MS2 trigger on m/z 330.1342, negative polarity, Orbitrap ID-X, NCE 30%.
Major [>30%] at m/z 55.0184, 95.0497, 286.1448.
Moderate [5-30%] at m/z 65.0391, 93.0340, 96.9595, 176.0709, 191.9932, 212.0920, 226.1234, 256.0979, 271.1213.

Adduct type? [M-H]-
Assigned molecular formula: C18H21NO5
Give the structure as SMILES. C1c2cc(OC)c(OC)cc2CCN1C(C)c1ccc(C(=O)O)o1
